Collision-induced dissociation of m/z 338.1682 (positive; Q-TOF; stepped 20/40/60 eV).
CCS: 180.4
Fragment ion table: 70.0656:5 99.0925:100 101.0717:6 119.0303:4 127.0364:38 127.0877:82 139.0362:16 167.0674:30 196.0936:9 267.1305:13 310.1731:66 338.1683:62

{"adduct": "[M+H]+", "neutral_losses": "CO (carbon monoxide) to 310.1731", "formula": "C17H21F2N3O2", "smiles": "c1cc(C2(CNC(=O)CN3CCN(C)C(=O)C3)CC2)c(F)cc1F"}
